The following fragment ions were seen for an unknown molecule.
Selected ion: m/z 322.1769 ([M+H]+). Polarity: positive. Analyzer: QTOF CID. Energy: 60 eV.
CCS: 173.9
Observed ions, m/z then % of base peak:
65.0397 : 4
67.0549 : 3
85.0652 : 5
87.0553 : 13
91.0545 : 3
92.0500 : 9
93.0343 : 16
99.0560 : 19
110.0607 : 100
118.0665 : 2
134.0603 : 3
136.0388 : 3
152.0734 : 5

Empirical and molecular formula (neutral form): C16H23N3O4. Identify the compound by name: N-[3-(2-{[(oxan-4-yl)carbamoyl]amino}ethoxy)phenyl]acetamide. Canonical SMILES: CC(=O)Nc1cccc(OCCNC(=O)NC2CCOCC2)c1.
